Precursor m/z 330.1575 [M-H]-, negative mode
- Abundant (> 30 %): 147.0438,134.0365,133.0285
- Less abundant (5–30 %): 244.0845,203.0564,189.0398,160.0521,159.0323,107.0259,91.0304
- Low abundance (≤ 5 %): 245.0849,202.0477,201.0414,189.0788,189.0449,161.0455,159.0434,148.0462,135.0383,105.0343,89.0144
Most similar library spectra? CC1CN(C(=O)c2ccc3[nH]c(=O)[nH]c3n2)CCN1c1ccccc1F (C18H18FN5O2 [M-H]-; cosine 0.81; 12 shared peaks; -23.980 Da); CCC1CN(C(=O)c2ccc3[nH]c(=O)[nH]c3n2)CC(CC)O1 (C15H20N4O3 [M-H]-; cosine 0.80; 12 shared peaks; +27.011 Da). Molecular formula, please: C16H21N5O3. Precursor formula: C16H20N5O3-. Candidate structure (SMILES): CC(C)(C)C(=O)N1CCN(C(=O)c2ccc3[nH]c(=O)[nH]c3n2)CC1. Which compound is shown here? 5-[4-(2,2-dimethylpropanoyl)piperazine-1-carbonyl]-1H,2H,3H-imidazo[4,5-b]pyridin-2-one. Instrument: Bruker timsTOF Pro 2. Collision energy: 60 eV. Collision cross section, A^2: 188.6.
